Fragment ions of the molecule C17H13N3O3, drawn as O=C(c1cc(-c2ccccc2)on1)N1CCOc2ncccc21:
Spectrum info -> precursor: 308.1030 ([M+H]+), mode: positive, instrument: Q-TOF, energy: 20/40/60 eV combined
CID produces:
77.0399  149 [C6H5+]; 105.0346  417 [C7H5O+]; 116.0505  160 [C8H6N+]; 121.0408  134 [C6H5N2O+]; 135.0563  131 [C7H7N2O+]; 163.0511  247 [C8H7N2O2+]; 172.0409  478 [C10H6NO2+]; 308.1045  999 [C17H14N3O3+]
